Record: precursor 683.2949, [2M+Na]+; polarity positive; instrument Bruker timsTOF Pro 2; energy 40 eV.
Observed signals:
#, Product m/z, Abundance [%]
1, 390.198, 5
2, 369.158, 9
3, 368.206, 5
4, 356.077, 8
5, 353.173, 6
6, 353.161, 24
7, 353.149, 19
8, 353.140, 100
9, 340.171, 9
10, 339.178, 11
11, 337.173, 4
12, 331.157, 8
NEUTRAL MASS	330.1514
FORMULA	C17H22N4OS
RDBE	9
SMILES	CCc1nc(C)c(C(C)N(C)C(=O)c2cnc(C3CC3)nc2)s1
